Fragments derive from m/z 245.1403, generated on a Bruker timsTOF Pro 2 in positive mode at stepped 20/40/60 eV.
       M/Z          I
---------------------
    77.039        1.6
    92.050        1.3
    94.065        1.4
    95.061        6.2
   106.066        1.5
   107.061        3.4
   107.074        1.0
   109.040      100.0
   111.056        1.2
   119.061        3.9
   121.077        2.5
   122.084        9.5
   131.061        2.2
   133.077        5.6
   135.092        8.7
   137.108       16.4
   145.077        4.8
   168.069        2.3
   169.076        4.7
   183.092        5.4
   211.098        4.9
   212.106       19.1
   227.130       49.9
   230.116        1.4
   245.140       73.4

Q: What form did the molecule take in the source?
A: [M+H]+
Q: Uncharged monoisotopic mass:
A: 244.1324
Q: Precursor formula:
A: C13H17N4O+
Q: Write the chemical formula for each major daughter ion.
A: 227.130 C13H15N4+, 212.106 C12H12N4+, 211.098 C12H11N4+, 137.108 C8H13N2+, 135.092 C8H11N2+, 133.077 C8H9N2+, 122.084 C7H10N2+, 109.040 C5H5N2O+
Q: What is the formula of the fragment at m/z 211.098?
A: C12H11N4+
Q: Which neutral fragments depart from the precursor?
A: H2O (water) to 227.130
Q: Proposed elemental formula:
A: C13H16N4O
Q: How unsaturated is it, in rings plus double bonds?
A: 8
Q: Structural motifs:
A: amide, aniline nitrogen, benzene ring, pyrazole
Q: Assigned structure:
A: c1(NC(=O)c2cc(C)n[nH]2)ccccc1N(C)C
